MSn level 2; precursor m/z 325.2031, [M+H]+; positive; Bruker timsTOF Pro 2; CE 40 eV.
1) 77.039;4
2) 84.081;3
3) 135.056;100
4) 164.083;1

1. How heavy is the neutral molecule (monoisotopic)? 324.1950
2. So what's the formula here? C19H24N4O
3. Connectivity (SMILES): Cc1ccccc1NC1CCN(C(=O)c2cc(C3CC3)[nH]n2)CC1
